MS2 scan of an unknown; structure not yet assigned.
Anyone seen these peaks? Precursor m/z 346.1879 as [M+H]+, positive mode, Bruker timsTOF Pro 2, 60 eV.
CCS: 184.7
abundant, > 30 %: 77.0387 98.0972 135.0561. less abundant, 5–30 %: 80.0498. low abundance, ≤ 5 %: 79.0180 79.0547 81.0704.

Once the [M+H]+ adduct is accounted for, M = 346.1879 - 1.0073 = 345.1806 Da.
Within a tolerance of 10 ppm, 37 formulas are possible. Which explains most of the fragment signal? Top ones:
C17H23N5O3 +1.5 ppm, 100%
C14H24FN5O4 -1.8 ppm, 100%
C15H25F2N5S +2.2 ppm, 100%
C15H28N3O4P -3.2 ppm, 100%
C12H24ClN9O +4.0 ppm, 100%
Result: C17H23N5O3 (+1.5 ppm, RDBE 9). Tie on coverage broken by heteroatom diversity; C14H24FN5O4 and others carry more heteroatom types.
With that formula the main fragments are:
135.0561 C7H7N2O+, loss of C10H17N3O2
98.0972 C6H12N+, loss of C11H12N4O3
80.0498 C5H6N+, loss of C12H18N4O3
79.0547 C6H7+, loss of C11H17N5O3
77.0387 C6H5+, loss of C11H19N5O3
Fragment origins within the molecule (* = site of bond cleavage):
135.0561 *C(=O)c1cc(C2CC2)[nH]n1
98.0972 *C1CCCCCN1*
It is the C17H23N5O3 compound drawn as COCc1nc(C2CCCCCN2C(=O)c2cc(C3CC3)[nH]n2)no1.
